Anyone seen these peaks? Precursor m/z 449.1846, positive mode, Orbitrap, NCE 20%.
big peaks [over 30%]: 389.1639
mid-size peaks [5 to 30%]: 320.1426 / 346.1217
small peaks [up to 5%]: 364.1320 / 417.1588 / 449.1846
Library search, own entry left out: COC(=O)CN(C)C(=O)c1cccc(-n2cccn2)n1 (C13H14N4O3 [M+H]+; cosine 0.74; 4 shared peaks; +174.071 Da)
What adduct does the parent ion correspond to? [M+H]+
Chemical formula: C21H28N4O5S
Which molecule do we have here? METHYL N-({4-[4-METHYL-5-(4-METHYLPHENYL)-1,1-DIOXIDO-3-ISOTHIAZOLYL]-1,4-DIAZEPAN-1-YL}CARBONYL)ALANINATE
Please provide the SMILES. COC(=O)C(C)NC(=O)N1CCCN(C2=NS(=O)(=O)C(c3ccc(C)cc3)=C2C)CC1
